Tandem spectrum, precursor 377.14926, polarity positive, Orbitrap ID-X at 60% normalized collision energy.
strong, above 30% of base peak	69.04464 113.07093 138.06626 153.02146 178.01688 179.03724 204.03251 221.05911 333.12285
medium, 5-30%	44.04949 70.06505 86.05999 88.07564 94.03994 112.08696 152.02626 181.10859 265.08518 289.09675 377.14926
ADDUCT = [M+H]+
NEUTRAL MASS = 376.1415
FORMULA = C17H21ClN6O2
RDBE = 10
SMILES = Clc1ccccc1Nc1nc(N2CCOCC2)nc(N2CCOCC2)n1
